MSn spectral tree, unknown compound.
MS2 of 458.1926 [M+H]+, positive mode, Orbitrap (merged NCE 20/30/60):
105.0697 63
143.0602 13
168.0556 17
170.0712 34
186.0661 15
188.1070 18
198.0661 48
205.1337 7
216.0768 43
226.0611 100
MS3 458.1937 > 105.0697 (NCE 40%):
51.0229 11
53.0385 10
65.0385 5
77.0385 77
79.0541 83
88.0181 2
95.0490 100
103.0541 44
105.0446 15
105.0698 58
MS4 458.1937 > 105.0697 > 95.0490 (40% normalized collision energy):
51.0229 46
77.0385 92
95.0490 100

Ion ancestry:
C24H24N7O3+ -(C16H15N7O3)-> C8H9+
1. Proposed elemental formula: C24H23N7O3
2. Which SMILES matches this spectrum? O=C(Cn1cnc2c(nnn2-c2ccccc2)c1=O)NCc1ccccc1CN1CCCC1=O
